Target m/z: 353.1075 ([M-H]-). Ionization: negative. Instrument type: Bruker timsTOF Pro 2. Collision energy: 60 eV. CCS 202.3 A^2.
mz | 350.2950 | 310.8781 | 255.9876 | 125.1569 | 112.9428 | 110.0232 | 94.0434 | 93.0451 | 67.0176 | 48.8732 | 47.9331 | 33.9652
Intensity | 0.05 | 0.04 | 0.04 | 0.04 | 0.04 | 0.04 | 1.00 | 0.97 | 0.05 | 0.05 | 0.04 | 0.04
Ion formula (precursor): C18H17N4O2S-
What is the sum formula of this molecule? C18H18N4O2S
RDBE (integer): 12
Q: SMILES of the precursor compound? Cc1c(C(=O)Nc2cccc(CS(C)=O)c2)cnn1-c1ccccn1
